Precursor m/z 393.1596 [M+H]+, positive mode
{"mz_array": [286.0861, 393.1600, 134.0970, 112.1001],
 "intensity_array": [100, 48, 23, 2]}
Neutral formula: C18H24N4O4S
Which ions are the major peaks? 286.0861 C11H16N3O4S+, 134.0970 C9H12N+
Propose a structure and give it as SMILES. CN(CCN1CCN(S(=O)(=O)c2ccc(C(N)=O)o2)CC1)c1ccccc1
Instrument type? Bruker timsTOF Pro 2
Collision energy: 20 eV
CCS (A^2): 188.9
